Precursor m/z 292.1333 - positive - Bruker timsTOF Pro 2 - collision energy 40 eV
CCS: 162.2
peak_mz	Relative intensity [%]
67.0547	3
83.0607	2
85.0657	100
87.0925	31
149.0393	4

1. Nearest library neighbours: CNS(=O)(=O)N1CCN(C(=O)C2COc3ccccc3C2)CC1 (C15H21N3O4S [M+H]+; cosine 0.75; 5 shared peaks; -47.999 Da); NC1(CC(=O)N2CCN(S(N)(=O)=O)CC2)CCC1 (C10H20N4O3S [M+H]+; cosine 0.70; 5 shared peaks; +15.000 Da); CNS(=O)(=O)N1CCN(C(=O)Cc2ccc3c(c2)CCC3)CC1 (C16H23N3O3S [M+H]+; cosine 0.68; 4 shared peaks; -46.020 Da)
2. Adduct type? [M+H]+
3. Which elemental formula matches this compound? C11H21N3O4S
4. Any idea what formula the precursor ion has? C11H22N3O4S+
5. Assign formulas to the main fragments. 149.0393 C4H9N2O2S+, 87.0925 C4H11N2+, 85.0657 C5H9O+
6. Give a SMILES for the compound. CNS(=O)(=O)N1CCN(C(=O)C2CCCCO2)CC1
7. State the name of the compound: N-methyl-4-(oxane-2-carbonyl)piperazine-1-sulfonamide
